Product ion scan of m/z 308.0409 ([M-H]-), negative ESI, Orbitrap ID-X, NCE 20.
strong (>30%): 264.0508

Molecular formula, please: C11H13F2NO5S
Which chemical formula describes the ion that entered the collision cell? C11H12F2NO5S-
Annotate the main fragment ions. 264.0508 C10H12F2NO3S-
Structure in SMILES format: COc1ccc(S(=O)(=O)NCC(F)F)c(CC(=O)O)c1
